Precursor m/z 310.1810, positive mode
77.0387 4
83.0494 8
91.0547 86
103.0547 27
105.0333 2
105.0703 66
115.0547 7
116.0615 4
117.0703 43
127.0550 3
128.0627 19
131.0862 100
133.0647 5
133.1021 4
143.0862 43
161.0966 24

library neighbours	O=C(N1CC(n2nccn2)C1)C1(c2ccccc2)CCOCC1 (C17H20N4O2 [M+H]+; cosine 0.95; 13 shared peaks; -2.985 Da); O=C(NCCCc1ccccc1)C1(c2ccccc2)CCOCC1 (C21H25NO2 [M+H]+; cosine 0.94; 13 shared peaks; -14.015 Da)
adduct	[M+H]+
candidate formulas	C14H29Cl2N3 (-0.4 ppm), C12H25ClFN5O (+1.8 ppm), C20H23NO2 (+2.7 ppm), C12H27N3O4S (+4.8 ppm), C15H21F2N5 (-9.0 ppm); 20 CHNOPSFCl formulas within 10 ppm
formula	C20H23NO2
smiles	O=C(NCCc1ccccc1)C1(c2ccccc2)CCOCC1
instrument	Bruker timsTOF Pro 2
collision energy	40 eV
ccs	167.0
